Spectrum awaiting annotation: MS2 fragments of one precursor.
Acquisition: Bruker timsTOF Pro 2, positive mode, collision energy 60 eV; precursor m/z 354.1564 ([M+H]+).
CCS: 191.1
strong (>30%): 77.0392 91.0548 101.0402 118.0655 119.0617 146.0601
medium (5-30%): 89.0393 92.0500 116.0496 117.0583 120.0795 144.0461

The [M+H]+ assignment implies a neutral mass of 354.1564 - 1.0073 = 353.1491 Da.
formula_candidates=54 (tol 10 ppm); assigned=C18H19N5O3; error=+0.9 ppm; rdbe=12
Fragment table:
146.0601 C9H8NO+, loss of C9H12N4O2
119.0617 C7H7N2+, loss of C11H13N3O3
118.0655 C8H8N+, loss of C10H12N4O3
91.0548 C7H7+, loss of C11H13N5O3; benzyl/tropylium
77.0392 C6H5+, loss of C12H15N5O3; phenyl
Bond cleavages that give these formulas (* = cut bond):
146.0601 *CCC(=O)Nc1ccc(*)cc1
119.0617 *CCC1(CCC#C)N=N1
77.0392 *c1ccc(*)cc1
Result: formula C18H19N5O3, SMILES C#CCCC1(CCC(=O)Nc2ccc(C3CC(=O)NC(=O)N3)cc2)N=N1
